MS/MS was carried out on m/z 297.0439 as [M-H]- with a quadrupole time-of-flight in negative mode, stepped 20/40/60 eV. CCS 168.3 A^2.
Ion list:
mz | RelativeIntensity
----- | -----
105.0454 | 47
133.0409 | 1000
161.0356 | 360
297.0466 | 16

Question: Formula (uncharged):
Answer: C14H10N4O2S
Question: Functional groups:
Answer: nitrile, pyridine, thiophene
Question: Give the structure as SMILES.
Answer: Cc1ccn(Cc2nc(-c3ccsc3)no2)c(=O)c1C#N
